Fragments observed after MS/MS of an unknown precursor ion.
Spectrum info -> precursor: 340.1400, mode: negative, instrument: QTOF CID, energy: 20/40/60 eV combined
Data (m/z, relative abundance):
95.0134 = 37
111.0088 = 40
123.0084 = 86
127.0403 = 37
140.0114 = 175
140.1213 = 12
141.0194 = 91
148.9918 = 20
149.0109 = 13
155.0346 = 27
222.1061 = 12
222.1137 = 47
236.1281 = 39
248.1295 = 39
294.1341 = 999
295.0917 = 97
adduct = [M+HCOO]-
formula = C15H21NO5
smiles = CC1CCC(NC(=O)COc2coc(CO)cc2=O)CC1
